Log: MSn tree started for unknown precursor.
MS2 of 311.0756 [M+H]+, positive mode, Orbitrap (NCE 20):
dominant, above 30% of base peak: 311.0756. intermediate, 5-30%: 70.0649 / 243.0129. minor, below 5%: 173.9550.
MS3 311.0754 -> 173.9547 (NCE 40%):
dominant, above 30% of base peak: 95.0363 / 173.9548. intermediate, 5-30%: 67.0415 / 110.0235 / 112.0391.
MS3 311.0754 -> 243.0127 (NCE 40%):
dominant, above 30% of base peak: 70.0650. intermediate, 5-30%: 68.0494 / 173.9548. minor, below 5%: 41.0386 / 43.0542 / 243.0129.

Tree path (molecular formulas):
C14H20BrN2O+ -(C9H15N)-> C5H5BrNO+
C14H20BrN2O+ -(C5H8)-> C9H12BrN2O+
Provide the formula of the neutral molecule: C14H19BrN2O. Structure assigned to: 3-bromo-4-[(1-cyclopentylpyrrolidin-3-yl)oxy]pyridine. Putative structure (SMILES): c1(OC2CCN(C3CCCC3)C2)ccncc1Br.
